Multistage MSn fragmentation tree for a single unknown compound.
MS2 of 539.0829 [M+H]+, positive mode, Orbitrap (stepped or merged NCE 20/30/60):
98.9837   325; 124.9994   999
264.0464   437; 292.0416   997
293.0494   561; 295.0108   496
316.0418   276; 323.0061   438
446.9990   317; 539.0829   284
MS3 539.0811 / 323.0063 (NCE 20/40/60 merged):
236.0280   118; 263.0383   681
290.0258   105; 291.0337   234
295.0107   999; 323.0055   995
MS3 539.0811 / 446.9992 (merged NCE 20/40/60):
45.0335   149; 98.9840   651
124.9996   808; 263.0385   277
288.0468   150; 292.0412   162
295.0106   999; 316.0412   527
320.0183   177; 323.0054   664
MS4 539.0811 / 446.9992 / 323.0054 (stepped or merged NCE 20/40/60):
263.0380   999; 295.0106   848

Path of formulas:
C21H24N4O7PS2+, minus C4H12O2 gives C17H12N4O5PS2+, minus C2H5O4P gives C15H7N4OS2+
formula: C21H23N4O7PS2
smiles: CC(C)(C)S(=O)(=O)c1cc2c(Nc3ccc4scnc4c3)ncnc2cc1OCCOP(=O)(O)O
